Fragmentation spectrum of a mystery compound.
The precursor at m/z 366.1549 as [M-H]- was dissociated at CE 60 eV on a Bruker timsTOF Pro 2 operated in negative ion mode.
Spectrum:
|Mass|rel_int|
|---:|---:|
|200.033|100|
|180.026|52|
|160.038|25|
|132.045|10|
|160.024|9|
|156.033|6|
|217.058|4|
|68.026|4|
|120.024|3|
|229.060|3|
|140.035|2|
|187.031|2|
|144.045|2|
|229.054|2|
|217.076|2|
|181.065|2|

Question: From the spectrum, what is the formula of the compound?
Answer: C17H20F3N5O
Question: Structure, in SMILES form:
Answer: FC(F)(F)c1ccccc1NC(=O)CN1CCC(Cn2ccnn2)CC1
